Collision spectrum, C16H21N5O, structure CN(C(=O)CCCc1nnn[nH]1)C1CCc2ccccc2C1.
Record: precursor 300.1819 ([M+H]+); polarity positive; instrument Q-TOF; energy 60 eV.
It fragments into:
- s [over 30%]: 91.0551 [C7H7+]
- m [5 to 30%]: 111.0679 [C4H7N4+], 115.0550 [C9H7+], 116.0624 [C9H8+], 129.0702 [C10H9+], 131.0863 [C10H11+]
- w [up to 5%]: 83.0613, 128.0630 [C10H8+]
